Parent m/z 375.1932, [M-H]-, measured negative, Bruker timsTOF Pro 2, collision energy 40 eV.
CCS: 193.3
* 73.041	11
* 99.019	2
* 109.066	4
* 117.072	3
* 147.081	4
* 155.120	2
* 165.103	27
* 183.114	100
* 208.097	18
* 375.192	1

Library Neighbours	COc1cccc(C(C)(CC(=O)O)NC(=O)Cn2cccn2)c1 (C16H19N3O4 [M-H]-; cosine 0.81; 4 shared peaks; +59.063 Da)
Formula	C20H28N2O5
Rdbe	8
Smiles	N(C(=O)CN1CCCCCCC1=O)C(C)(CC(=O)O)c1cccc(OC)c1
